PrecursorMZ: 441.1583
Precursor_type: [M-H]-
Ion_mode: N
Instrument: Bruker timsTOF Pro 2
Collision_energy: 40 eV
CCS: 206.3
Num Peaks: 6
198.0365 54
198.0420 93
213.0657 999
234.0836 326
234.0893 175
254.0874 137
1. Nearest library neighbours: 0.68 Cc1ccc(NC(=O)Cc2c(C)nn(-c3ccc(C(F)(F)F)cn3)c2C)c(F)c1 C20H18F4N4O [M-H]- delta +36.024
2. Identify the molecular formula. C20H25F3N4O2S
3. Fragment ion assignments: 234.0836 C12H10F2N3-
4. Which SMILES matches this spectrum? C1CC(CNC(=O)Cc2c(C)nn(-c3ccc(C(F)(F)F)cn3)c2C)(SC)CCO1
